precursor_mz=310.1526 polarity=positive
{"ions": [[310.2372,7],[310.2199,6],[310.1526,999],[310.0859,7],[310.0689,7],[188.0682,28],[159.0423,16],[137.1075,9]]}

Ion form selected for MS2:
[M+H]+
Identify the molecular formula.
C16H18F3N3
Assigned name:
4-methyl-1-[(1-{[4-(trifluoromethyl)phenyl]methyl}azetidin-3-yl)methyl]-1H-pyrazole
Top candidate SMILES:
Cc1cnn(CC2CN(Cc3ccc(C(F)(F)F)cc3)C2)c1
Instrument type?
Orbitrap ID-X
Collision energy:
NCE 20%
